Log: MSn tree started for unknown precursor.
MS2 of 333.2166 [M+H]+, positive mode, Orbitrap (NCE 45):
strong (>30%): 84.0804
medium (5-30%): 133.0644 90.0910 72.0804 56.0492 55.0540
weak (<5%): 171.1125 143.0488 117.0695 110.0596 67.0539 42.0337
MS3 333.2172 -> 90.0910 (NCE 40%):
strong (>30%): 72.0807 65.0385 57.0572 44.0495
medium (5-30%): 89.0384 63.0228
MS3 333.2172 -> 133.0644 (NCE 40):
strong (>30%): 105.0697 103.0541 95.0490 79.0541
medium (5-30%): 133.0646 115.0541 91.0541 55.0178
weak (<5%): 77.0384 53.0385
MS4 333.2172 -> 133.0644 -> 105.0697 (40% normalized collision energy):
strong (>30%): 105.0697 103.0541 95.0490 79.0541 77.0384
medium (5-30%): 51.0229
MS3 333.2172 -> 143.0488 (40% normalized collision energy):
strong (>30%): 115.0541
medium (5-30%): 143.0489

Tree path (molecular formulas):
C19H29N2O3+ -(C15H17NO2)-> C4H12NO+
C19H29N2O3+ -(C10H20N2O2)-> C9H9O+ -(CO)-> C8H9+
C19H29N2O3+ -(C9H22N2O2)-> C10H7O+
1. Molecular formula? C19H28N2O3
2. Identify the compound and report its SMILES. C(=O)(N1CCC(N(C)CCCO)CC1)C1(O)Cc2ccccc2C1
